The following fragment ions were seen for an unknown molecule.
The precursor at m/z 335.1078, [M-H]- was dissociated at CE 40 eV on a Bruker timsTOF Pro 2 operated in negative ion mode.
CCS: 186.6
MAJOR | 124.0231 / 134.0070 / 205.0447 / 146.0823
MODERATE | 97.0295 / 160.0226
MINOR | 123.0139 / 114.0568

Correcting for [M-H]-, the parent compound comes out at 335.1078 + 1.0073 = 336.1151 Da.
Within 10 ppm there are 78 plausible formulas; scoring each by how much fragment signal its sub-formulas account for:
C14H14F2N6O2 +1.3 ppm, 100%
C11H15F3N6O3 -2.1 ppm, 100%
C16H20N2O4S +2.1 ppm, 100%
C12H19F2N4O3P -3.6 ppm, 100%
Although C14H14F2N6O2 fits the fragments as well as C16H20N2O4S does, the formula is C16H20N2O4S (+2.1 ppm, RDBE 8).
Major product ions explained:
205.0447 C10H9N2OS-, loss of C6H10O3
160.0226 C9H6NS-, loss of C7H13NO4
146.0823 C6H12NO3-, loss of C10H7NOS
134.0070 C7H4NS-, loss of C9H15NO4
114.0568 C5H8NO2-, loss of C11H11NO2S
97.0295 C5H5O2-, loss of C11H14N2O2S
Identified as 3-[3-(1,3-benzothiazol-2-yl)propanamido]-4-methoxy-3-methylbutanoic acid (C16H20N2O4S); SMILES: COCC(C)(CC(=O)O)NC(=O)CCc1nc2ccccc2s1
